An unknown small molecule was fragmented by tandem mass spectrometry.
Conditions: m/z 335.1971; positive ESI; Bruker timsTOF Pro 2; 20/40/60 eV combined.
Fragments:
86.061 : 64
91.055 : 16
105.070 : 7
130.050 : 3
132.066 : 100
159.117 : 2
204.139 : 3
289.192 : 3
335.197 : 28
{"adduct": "[M+H]+", "neutral_mass": "334.1893", "precursor_ion": "C18H27N2O4+", "fragments": "132.066 C5H10NO3+, 91.055 C7H7+, 86.061 C4H8NO+", "diagnostic_ions": "91.055 = benzyl/tropylium", "formula": "C18H26N2O4", "rdbe": "7", "groups": "carboxylic acid; urea; benzene ring; morpholine", "smiles": "CC(C)C(CNC(=O)N1CCOC(C(=O)O)C1)Cc1ccccc1", "name": "4-[(2-benzyl-3-methylbutyl)carbamoyl]morpholine-2-carboxylic acid"}
